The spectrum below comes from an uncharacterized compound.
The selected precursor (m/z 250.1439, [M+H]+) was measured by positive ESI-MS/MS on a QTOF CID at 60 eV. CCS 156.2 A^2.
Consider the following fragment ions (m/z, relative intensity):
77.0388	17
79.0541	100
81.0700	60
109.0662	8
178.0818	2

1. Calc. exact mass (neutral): 249.1365
2. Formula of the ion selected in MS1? C14H20NO3+
3. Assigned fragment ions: 109.0662 C7H9O+; 81.0700 C6H9+; 79.0541 C6H7+; 77.0388 C6H5+
4. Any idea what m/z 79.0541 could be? C6H7+
5. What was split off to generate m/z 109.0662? C7H11NO2
6. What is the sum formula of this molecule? C14H19NO3
7. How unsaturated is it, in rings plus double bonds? 6
8. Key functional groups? carboxylic acid; amide
9. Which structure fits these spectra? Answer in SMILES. O=C(O)C1CC1C1CC1NC(=O)C12CCCC1C2
